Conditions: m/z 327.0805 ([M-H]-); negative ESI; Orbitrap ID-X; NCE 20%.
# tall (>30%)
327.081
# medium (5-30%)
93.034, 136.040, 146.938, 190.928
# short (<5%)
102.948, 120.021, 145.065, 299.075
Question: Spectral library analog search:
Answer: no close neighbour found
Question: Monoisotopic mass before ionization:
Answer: 328.0882
Question: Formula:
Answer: C17H16N2O3S
Question: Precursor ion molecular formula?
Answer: C17H15N2O3S-
Question: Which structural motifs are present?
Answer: amide; phenol; thioether; benzene ring
Question: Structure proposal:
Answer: O=C(NN=Cc1cccc(OC2CSC2)c1)c1ccccc1O
